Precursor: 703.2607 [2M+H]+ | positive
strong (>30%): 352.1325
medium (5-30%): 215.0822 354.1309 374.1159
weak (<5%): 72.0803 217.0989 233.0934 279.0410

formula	C16H21N3O4S
fragments	352.1325 C16H22N3O4S+; 215.0822 C12H11N2O2+
name	6-(diethylsulfamoyl)-2-hydroxy-N,N-dimethylquinoline-4-carboxamide
smiles	CCN(CC)S(=O)(=O)c1ccc2nc(O)cc(C(=O)N(C)C)c2c1
instrument	Bruker timsTOF Pro 2
collision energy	20/40/60 eV combined
ccs	251.7
